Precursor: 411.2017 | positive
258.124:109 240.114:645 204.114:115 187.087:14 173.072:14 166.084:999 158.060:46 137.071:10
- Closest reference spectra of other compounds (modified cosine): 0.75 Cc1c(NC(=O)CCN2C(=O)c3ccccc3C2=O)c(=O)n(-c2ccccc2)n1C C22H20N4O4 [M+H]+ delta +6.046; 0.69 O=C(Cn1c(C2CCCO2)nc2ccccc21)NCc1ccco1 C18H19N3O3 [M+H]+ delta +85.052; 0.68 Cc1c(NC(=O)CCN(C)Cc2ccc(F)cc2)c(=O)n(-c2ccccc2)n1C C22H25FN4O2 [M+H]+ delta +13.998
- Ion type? [M+H]+
- Formulas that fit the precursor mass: C20H25F3N4O2 (+3.6 ppm), C20H31N2O5P (-6.4 ppm), C21H37Cl2FS (-8.0 ppm), C19H31N4O2PS (+9.5 ppm); 104 CHNOPSFCl formulas within 10 ppm
- Formula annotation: C20H25F3N4O2
- Lost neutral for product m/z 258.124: C6H10F3N
- Identify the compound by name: N-(1,5-dimethyl-3-oxo-2-phenyl-2,3-dihydro-1H-pyrazol-4-yl)-3-[3-(trifluoromethyl)piperidin-1-yl]propanamide
- Predicted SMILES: Cc1c(NC(=O)CCN2CCCC(C(F)(F)F)C2)c(=O)n(-c2ccccc2)n1C
- MS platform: Bruker timsTOF Pro 2
- Collision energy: 40 eV
- CCS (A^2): 188.8
